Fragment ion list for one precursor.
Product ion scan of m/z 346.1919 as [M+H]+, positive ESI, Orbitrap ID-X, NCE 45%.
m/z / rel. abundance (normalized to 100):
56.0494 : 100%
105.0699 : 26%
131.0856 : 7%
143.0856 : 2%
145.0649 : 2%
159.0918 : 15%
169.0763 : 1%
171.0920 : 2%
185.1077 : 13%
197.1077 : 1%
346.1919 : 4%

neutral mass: 345.1841
fragments: 159.0918 C10H11N2+, 105.0699 C8H9+, 56.0494 C3H6N+
formula: C22H23N3O
rdbe: 13
smiles: c1ccc2nc(C3CC3)n(C3CN(C(=O)Cc4cccc(C)c4)C3)c2c1
